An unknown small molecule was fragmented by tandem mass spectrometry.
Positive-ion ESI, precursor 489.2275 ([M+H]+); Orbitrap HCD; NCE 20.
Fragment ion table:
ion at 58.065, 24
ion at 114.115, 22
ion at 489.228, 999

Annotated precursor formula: C23H33N6O4S+. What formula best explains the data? C23H32N6O4S. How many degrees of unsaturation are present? 11. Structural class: Benzenoids > Benzene and substituted derivatives > Benzenesulfonamides. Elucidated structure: CCCc1nc(C)c2c(=O)nc(-c3cc(S(=O)(=O)N4CCN(CC)CC4)ccc3OCC)[nH]n12.
